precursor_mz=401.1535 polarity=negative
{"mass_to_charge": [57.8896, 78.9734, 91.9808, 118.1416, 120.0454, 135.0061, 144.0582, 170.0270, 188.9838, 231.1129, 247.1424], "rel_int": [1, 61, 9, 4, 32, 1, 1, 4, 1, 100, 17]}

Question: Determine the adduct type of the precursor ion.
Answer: [M-H]-
Question: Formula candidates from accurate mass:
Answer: C21H26N2O4S (-1.4 ppm), C21H23FN2O5 (+4.2 ppm), C13H24F6N2O5 (+4.6 ppm), C18H25ClF2N4O2 (-6.5 ppm); 132 CHNOPSFCl formulas within 10 ppm
Question: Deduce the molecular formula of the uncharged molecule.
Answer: C21H26N2O4S
Question: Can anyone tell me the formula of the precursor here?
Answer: C21H25N2O4S-
Question: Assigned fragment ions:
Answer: 231.1129 C13H15N2O2-; 120.0454 C7H6NO-; 78.9734 HNO2S-
Question: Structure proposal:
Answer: COc1ccc(CNC(=O)C2CCN(S(=O)(=O)Cc3ccccc3)CC2)cc1
Question: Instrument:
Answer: Bruker timsTOF Pro 2
Question: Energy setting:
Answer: 60 eV
Question: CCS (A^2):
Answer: 195.5
